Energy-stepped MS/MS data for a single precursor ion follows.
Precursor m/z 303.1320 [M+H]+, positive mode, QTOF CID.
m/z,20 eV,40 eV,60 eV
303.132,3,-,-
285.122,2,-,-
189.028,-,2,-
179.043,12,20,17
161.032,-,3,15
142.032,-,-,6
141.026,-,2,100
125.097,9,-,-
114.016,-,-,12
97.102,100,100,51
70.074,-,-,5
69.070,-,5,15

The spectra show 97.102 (C7H13+) as the strongest signal at low energy, with 141.026 (C6H3F2N2+) taking its place at high energy.
formula: C14H17F3N2O2
smiles: CC1CCCC(C(=O)Nc2cc(C(F)(F)F)c[nH]c2=O)C1
name: 3-methyl-N-[2-oxo-5-(trifluoromethyl)-1,2-dihydropyridin-3-yl]cyclohexane-1-carboxamide
